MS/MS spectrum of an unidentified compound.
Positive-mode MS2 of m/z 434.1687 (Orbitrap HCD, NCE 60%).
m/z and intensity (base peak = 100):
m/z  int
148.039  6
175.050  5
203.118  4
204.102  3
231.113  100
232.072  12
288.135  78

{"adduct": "[M+H]+", "formula": "C22H22F3N3O3", "smiles": "Cn1c2c(c(=O)n(C)c1=O)C(c1ccc(C(F)(F)F)cc1)C1=C(CC(C)(C)CC1=O)N2"}
